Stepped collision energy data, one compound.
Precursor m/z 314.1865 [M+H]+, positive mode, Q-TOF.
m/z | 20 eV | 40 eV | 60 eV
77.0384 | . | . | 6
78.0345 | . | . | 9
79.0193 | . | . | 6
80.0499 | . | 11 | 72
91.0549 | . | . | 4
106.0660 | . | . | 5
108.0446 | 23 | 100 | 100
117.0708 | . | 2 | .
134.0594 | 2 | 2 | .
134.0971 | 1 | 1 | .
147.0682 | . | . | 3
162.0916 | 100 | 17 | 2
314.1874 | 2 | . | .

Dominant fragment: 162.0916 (C10H12NO+) at low energy, 108.0446 (C6H6NO+) at high energy.
Question: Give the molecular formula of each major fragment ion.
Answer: 162.0916 C10H12NO+; 108.0446 C6H6NO+; 80.0499 C5H6N+
Question: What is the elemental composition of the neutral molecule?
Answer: C18H23N3O2
Question: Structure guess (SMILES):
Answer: n1ccc(C(C)NCc2ccc(OCC3CC3)nc2)cc1OC
Question: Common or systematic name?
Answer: {[6-(cyclopropylmethoxy)pyridin-3-yl]methyl}[1-(2-methoxypyridin-4-yl)ethyl]amine
